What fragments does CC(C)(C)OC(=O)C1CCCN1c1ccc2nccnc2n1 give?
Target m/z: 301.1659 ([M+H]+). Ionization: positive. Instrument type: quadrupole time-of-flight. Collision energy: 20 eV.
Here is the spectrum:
125.009, 2
199.094, 3
199.102, 4
200.104, 5
227.088, 7
245.102, 100 C12H13N4O2+
246.112, 10 C12H14N4O2+
247.102, 3
268.133, 3 C15H16N4O+
301.163, 7 C16H21N4O2+
Ion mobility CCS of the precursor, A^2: 169.4
